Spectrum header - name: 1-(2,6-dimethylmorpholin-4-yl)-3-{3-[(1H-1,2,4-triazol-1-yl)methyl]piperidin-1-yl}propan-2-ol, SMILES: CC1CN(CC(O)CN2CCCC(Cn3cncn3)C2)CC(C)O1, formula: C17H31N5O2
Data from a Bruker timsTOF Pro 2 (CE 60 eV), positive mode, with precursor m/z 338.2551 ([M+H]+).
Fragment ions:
s [> 30 %]: 128.1078 [C7H14NO+]; 110.0970 [C7H12N+]; 179.1300 [C9H15N4+]. m [5–30 %]: 136.0882 [C7H10N3+]; 172.1338 [C9H18NO2+]; 70.0655 [C4H8N+]; 223.1565 [C11H19N4O+]; 84.0815 [C5H10N+].
